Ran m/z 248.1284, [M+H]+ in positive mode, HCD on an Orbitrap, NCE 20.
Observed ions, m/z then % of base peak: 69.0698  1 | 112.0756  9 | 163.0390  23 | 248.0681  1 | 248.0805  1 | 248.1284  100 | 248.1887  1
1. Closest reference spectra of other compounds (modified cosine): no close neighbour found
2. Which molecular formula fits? C14H17NO3
3. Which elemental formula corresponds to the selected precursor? C14H18NO3+
4. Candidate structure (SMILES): O=C(c1ccc2c(c1)OCCO2)N1CCCCC1
